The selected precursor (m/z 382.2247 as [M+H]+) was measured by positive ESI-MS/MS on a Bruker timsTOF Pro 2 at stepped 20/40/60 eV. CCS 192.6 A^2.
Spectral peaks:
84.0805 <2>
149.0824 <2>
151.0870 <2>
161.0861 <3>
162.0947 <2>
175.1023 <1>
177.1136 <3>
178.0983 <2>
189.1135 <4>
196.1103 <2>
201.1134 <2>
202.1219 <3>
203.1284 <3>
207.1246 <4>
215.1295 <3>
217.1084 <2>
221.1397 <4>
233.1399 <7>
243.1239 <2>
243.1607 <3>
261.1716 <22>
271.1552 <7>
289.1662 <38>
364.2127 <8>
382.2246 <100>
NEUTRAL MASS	381.2165
PRECURSOR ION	C21H28N5O2+
FRAGMENTS	364.2127 C21H26N5O+, 289.1662 C15H21N4O2+, 261.1716 C14H21N4O+
FORMULA	C21H27N5O2
RDBE	11
GROUPS	amide, alcohol, aniline nitrogen, benzene ring, piperidine, pyrrolidine, pyrimidine
NAME	1-{6-[2-(hydroxymethyl)pyrrolidin-1-yl]pyrimidin-4-yl}-N-phenylpiperidine-3-carboxamide
SMILES	O=C(Nc1ccccc1)C1CCCN(c2cc(N3CCCC3CO)ncn2)C1
